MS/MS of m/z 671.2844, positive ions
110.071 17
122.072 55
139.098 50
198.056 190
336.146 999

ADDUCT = [2M+H]+
FORMULA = C18H17N5O2
GROUPS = amide; benzene ring; pyridine
SMILES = O=C(NCc1nnc2n1CCC2)c1cccnc1Oc1ccccc1
INSTRUMENT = Bruker timsTOF Pro 2
COLLISION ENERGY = stepped 20/40/60 eV
CCS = 240.0
